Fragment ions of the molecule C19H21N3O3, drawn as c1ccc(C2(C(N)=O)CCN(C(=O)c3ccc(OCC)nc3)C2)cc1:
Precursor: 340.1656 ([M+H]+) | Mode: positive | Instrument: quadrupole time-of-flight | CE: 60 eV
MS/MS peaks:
78.035 (11), 91.055 (4), 94.030 (59), 106.066 (4), 115.055 (7), 117.071 (8), 122.024 (100), 124.038 (6), 129.071 (15), 144.083 (11), 146.098 (19), 151.051 (9)
